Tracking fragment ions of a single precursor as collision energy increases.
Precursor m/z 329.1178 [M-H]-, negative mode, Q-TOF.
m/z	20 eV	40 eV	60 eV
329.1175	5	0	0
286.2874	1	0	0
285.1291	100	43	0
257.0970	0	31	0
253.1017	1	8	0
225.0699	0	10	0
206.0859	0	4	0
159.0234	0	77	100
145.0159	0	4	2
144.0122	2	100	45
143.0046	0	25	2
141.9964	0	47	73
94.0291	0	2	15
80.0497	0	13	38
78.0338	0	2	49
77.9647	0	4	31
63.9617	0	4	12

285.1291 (C13H21N2O3S-) dominates at low energy and 159.0234 (C5H7N2O2S-) at high energy.
FRAGMENTS	285.1291 C13H21N2O3S-, 257.0970 C11H17N2O3S-, 225.0699 C10H13N2O2S-, 159.0234 C5H7N2O2S-, 144.0122 C5H6NO2S-, 143.0046 C5H5NO2S-, 141.9964 C5H4NO2S-, 94.0291 C5H4NO-
FORMULA	C14H22N2O5S
SMILES	COCC1(CCNS(=O)(=O)c2cc(C(=O)O)n(C)c2)CCC1
